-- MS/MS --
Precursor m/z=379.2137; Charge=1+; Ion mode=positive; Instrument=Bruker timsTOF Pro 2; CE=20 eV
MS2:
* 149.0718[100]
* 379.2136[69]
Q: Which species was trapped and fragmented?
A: [M+H]+
Q: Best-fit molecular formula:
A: C22H26N4O2
Q: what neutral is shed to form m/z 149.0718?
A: C14H18N2O
Q: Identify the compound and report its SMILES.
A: COc1ccc2[nH]cc(C3CCN(C(=O)c4cccnc4N(C)C)CC3)c2c1
